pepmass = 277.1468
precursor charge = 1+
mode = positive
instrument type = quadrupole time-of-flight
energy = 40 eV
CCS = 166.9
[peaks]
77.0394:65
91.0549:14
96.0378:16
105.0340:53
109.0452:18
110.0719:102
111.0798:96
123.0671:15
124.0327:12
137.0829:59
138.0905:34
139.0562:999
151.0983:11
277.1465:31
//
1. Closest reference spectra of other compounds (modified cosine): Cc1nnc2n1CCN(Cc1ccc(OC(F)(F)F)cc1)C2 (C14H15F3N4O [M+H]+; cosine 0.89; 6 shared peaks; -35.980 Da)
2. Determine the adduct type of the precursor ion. [M+H]+
3. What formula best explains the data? C14H17FN4O
4. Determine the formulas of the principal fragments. 139.0562 C8H8FO+; 105.0340 C7H5O+
5. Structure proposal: COc1ccc(CN2CCn3c(C)nnc3C2)cc1F
